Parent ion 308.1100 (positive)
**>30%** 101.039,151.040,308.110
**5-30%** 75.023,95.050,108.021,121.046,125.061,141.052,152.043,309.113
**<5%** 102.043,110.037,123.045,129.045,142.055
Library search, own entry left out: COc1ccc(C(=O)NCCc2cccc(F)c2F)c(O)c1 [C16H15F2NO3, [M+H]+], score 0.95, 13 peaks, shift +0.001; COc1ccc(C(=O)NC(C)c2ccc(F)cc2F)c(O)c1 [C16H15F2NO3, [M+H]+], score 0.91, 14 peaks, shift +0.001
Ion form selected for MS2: [M+H]+
Possible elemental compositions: C9H15F2N7OS (+0.1 ppm), C16H15F2NO3 (+2.4 ppm), C7H20F2N5O2PS (-5.3 ppm); 41 CHNOPSFCl formulas within 10 ppm
From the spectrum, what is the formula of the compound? C16H15F2NO3
Deduce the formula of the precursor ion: C16H16F2NO3+
Main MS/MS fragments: 151.040 C8H7O3+, 141.052 C8H7F2+, 75.023 C6H3+
What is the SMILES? COc1ccc(C(=O)NCCc2c(F)cccc2F)c(O)c1
Instrument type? Bruker timsTOF Pro 2
Energy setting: 20/40/60 eV combined
CCS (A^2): 166.1
